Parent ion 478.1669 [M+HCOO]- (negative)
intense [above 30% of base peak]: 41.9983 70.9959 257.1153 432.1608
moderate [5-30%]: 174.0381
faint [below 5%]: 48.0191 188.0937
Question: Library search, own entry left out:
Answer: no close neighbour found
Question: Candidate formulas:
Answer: C22H23N7OS (+0.5 ppm), C14H27N9O3S2 (+2.0 ppm), C20H33FNO2PS2 (+2.9 ppm), C21H28ClN5OS (-3.7 ppm), C11H25F2N9O5S (+4.5 ppm); 78 CHNOPSFCl formulas within 5 ppm
Question: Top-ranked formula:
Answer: C22H23N7OS
Question: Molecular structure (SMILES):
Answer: Cc1cc(C)n(-c2cc(NCCNC(=O)c3sc(-c4ccccc4)nc3C)ncn2)n1
Question: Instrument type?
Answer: Orbitrap ID-X, MSn scans merged into one pseudo-MS2
Question: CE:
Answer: NCE 15/20/40/60 merged
